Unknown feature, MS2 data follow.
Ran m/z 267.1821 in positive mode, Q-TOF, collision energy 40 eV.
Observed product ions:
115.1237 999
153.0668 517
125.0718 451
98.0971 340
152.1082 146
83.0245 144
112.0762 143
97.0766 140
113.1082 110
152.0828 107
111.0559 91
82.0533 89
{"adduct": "[M+H]+", "precursor_ion": "C13H23N4O2+", "fragments": "153.0668 C7H9N2O2+, 152.1082 C9H14NO+, 125.0718 C6H9N2O+, 115.1237 C6H15N2+, 98.0971 C6H12N+", "formula": "C13H22N4O2", "smiles": "Cc1noc(CCCC(=O)N2CC(C)NC(C)C2)n1"}
